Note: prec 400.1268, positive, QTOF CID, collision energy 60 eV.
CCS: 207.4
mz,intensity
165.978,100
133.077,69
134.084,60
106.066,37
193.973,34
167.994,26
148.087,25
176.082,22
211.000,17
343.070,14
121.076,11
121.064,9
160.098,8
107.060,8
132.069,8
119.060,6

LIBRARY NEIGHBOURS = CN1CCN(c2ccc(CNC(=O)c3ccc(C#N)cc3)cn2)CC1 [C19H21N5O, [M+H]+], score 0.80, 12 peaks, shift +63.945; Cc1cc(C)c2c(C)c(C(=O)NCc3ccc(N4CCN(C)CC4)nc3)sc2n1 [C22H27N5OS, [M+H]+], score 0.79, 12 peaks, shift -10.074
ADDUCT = [M+H]+
FORMULA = C19H21N5OS2
FRAGMENTS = 211.000 C8H7N2OS2+; 193.973 C8H4NOS2+; 176.082 C9H10N3O+; 167.994 C7H6NS2+; 165.978 C7H4NS2+; 148.087 C8H10N3+; 134.084 C8H10N2+; 133.077 C8H9N2+
SMILES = CN1CCN(c2ccc(CNC(=O)c3cnc(-c4ccsc4)s3)cn2)CC1
NAME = N-{[6-(4-methylpiperazin-1-yl)pyridin-3-yl]methyl}-2-(thiophen-3-yl)-1,3-thiazole-5-carboxamide
